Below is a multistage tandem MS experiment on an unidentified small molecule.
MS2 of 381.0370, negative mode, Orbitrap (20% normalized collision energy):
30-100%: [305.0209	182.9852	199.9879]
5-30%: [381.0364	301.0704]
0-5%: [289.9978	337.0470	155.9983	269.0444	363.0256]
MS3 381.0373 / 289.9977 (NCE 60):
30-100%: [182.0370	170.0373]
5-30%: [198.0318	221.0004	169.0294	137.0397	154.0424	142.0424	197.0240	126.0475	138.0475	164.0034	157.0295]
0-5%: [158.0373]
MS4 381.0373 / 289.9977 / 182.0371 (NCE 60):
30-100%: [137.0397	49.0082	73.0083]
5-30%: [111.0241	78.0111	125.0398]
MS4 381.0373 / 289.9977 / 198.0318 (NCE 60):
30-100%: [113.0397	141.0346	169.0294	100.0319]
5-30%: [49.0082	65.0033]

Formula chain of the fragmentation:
C17H14ClO8-, minus C3H7O3 gives C14H7ClO5-
Adduct: [M-H]-
Formula: C17H15ClO8
Class: Diphenylethers
Smiles: COC(=O)c1cc(O)cc(OC)c1Oc1c(Cl)c(C)cc(O)c1C(=O)O
